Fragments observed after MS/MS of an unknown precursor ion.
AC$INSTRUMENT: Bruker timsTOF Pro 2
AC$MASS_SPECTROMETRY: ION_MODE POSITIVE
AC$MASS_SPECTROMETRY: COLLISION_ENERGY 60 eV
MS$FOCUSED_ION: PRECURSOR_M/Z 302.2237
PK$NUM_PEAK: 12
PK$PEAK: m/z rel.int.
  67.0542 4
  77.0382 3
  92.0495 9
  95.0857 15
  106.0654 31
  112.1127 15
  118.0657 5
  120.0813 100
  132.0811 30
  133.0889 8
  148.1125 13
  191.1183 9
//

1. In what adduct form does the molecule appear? [M+H]+
2. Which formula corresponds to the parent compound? C18H27N3O
3. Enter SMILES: CC(C)C(CNC(=O)N1CC2CCCC2C1)c1cccnc1
